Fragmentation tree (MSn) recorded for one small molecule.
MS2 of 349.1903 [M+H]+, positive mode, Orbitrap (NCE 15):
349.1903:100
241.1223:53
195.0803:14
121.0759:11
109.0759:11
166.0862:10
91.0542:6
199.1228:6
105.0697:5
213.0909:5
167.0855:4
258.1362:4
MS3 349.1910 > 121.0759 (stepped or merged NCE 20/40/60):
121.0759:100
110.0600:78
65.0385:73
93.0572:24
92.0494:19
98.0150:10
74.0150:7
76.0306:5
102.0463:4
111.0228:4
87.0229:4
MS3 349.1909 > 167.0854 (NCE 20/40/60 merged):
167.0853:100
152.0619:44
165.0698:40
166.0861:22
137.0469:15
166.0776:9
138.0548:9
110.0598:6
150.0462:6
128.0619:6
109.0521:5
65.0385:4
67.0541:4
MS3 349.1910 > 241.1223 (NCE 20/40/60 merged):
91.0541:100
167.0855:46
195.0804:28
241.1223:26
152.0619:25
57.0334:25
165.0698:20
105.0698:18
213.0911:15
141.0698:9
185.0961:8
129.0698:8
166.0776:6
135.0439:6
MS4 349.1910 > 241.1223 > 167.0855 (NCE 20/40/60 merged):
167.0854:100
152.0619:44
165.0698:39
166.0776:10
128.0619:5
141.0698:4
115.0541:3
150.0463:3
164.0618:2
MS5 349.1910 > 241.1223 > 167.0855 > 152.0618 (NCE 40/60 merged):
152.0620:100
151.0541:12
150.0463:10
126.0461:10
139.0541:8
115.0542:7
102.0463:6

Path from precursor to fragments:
C22H25N2O2+ -(C15H16O2)-> C7H9N2+
C22H25N2O2+ -(C9H14N2O2)-> C13H11+
C22H25N2O2+ -(C6H8N2)-> C16H17O2+ -(C3H6O2)-> C13H11+ -(CH3)-> C12H8+
formula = C22H24N2O2
smiles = O(CC)c1cccc(CNCc2ccccn2)c1OCc1ccccc1
name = 1-[2-(benzyloxy)-3-ethoxyphenyl]-N-(pyridin-2-ylmethyl)methanamine
